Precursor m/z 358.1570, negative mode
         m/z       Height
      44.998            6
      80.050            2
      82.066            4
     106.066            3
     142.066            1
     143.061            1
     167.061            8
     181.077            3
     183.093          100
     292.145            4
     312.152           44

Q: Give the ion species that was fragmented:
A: [M+HCOO]-
Q: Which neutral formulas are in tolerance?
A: C11H28N3O3PS (-0.3 ppm), C18H20FN3O (-0.8 ppm), C10H22ClF2N7 (-1.7 ppm), C13H23N5O2S (+5.0 ppm); 15 CHNOPSFCl formulas within 5 ppm
Q: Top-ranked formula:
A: C18H20FN3O
Q: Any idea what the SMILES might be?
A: N(C(=O)Nc1ccc(-c2ccncc2)c(C)c1)C1CC(C)(F)C1
Q: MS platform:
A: Orbitrap ID-X, MSn scans merged into one pseudo-MS2
Q: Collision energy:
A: NCE 15/20/40/60 merged
